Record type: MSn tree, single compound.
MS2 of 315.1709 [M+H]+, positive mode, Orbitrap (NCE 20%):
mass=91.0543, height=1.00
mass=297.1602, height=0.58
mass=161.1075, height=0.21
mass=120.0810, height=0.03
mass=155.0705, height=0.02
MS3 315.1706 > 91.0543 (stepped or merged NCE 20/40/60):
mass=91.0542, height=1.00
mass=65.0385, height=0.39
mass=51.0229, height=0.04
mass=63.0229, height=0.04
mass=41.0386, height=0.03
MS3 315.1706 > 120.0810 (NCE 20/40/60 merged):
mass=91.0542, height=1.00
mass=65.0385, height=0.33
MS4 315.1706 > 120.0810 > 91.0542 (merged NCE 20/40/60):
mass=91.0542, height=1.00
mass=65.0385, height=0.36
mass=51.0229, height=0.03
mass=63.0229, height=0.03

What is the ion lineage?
C18H23N2O3+ -(C11H16N2O3)-> C7H7+
C18H23N2O3+ -(C10H13NO3)-> C8H10N+ -(CH3N)-> C7H7+
Formula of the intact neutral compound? C18H22N2O3
Deduced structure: N#CCCN(Cc1ccccc1)C(=O)C1CCCCC1C(=O)O
